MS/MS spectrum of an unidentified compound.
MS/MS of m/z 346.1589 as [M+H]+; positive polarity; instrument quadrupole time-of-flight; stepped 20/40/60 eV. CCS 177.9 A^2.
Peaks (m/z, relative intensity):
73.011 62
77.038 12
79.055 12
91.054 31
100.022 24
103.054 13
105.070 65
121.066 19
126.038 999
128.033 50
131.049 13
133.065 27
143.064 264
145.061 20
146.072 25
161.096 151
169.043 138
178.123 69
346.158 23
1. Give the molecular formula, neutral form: C18H23N3O2S
2. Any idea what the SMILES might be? COc1ccccc1C1(CNC(=O)NC(C)c2nc(C)cs2)CC1
3. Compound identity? 3-{[1-(2-methoxyphenyl)cyclopropyl]methyl}-1-[1-(4-methyl-1,3-thiazol-2-yl)ethyl]urea
